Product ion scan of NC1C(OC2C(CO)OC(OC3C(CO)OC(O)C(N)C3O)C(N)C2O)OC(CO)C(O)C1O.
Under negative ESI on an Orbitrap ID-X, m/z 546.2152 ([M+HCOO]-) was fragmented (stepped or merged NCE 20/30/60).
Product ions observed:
30-100% at m/z 59.0133	100.0398	119.0344	160.0607	220.0816	262.0923	321.1292.
5-30% at m/z 98.0240	101.0238	176.0559	178.0710	202.0711.
